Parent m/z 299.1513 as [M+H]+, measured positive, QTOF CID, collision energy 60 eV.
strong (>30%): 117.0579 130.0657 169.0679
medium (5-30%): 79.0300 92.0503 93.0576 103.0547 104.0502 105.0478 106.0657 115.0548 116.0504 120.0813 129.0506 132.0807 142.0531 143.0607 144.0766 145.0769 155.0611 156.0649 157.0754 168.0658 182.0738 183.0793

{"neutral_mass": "298.1430", "precursor_ion": "C16H19N4O2+", "fragments": "132.0807 C9H10N+; 130.0657 C9H8N+; 120.0813 C8H10N+; 117.0579 C8H7N+; 92.0503 C6H6N+", "formula": "C16H18N4O2", "rdbe": "10", "groups": "ester, aniline nitrogen, pyridine, pyrrolidine", "smiles": "C(C)OC(=O)c1cnc(N2CCC(c3ccncc3)C2)cn1"}
